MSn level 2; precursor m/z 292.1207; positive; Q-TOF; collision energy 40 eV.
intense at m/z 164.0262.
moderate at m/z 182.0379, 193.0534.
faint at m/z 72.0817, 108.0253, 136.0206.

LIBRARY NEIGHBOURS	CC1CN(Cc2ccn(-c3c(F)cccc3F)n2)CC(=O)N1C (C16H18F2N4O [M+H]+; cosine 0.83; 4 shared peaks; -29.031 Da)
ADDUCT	[M+H]+
CANDIDATE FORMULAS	C14H18N3O2P (-0.8 ppm), C13H14FN5O2 (+0.9 ppm), C7H19ClFN5O4 (+8.5 ppm); 29 CHNOPSFCl formulas within 10 ppm
FORMULA	C13H14FN5O2
GROUPS	amide, benzene ring, pyrrolidine, aryl fluoride
SMILES	O=C(NCC(=O)N1CCCC1)c1cc(F)cc2n[nH]nc12
NAME	6-fluoro-N-[2-oxo-2-(pyrrolidin-1-yl)ethyl]-1H-1,2,3-benzotriazole-4-carboxamide
